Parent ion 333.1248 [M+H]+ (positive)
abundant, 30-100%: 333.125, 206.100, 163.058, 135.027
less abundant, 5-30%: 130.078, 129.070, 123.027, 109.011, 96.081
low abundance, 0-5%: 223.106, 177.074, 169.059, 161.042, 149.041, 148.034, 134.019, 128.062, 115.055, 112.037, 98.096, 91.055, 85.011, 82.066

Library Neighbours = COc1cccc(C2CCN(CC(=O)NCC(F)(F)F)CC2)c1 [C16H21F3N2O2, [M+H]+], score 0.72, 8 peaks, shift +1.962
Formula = C15H19F3N2OS
Smiles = O=C(CN1CCC(CSc2ccccc2)C1)NCC(F)(F)F
Instrument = Bruker timsTOF Pro 2
Collision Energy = stepped 20/40/60 eV
Ccs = 174.4
